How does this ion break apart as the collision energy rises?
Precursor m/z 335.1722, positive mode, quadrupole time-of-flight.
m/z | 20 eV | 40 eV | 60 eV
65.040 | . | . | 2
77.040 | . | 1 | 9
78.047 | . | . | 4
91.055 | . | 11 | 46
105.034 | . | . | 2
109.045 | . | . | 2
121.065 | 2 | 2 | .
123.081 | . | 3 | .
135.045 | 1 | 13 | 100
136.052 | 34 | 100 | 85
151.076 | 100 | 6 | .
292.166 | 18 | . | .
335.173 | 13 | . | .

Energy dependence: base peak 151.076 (C9H11O2+) at low CE -> 135.045 (C8H7O2+) at high CE.
ADDUCT: [M+H]+
FRAGMENTS: 151.076 C9H11O2+; 136.052 C6H6N3O+; 135.045 C8H7O2+; 91.055 C7H7+
FORMULA: C16H22N4O4
SMILES: COCCn1ccc(NC(=O)NCc2cccc(OC)c2OC)n1
